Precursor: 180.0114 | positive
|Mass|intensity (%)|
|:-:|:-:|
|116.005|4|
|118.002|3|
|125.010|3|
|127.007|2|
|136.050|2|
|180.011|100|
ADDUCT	[M+H]+
NEUTRAL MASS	179.0041
CANDIDATE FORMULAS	C8H5NO2S (+0.1 ppm)
FORMULA	C8H5NO2S
SMILES	O=C(O)c1nc2ccccc2s1
NAME	Benzothiazole-2-carboxylic acid
INSTRUMENT	Orbitrap ID-X
COLLISION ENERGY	20% (normalized)
